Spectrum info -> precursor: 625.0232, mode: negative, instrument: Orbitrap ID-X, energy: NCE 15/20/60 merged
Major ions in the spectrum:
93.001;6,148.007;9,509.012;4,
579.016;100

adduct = [M+HCOO]-
neutral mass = 580.0250
precursor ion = C24H19Cl2F4N2O7S-
fragments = 579.016 C23H17Cl2F4N2O5S-, 93.001 C2H5O2S-
neutral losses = CH2O2 (formic acid from the adduct) to 579.016
formula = C23H18Cl2F4N2O5S
rdbe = 13
groups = amide, sulfone, benzene ring, trifluoromethyl, aryl fluoride, aryl chloride
smiles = CS(=O)(=O)CC(=O)N1CC2(C1)OCc1cc(C3=NOC(c4cc(Cl)c(F)c(Cl)c4)(C(F)(F)F)C3)ccc12
name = Sarolaner
